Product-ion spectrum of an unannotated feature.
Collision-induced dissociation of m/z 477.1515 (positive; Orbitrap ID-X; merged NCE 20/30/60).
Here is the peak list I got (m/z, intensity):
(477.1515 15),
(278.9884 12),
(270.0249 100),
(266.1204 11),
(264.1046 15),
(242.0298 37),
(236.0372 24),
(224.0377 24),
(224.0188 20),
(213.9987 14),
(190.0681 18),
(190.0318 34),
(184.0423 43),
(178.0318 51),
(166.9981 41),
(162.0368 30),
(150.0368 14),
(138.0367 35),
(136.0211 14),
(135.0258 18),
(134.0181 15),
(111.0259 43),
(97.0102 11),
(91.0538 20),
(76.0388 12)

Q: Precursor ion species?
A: [M+H]+
Q: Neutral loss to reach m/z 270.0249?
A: C12H17NO2
Q: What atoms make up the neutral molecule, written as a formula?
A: C23H28N2O5S2
Q: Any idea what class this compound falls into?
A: Amino acids, peptides, and analogues
Q: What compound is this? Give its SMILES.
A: CCOC(=O)C(CCc1ccccc1)NC1CSC(c2cccs2)CN(CC(=O)O)C1=O
Q: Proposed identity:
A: Temocapril
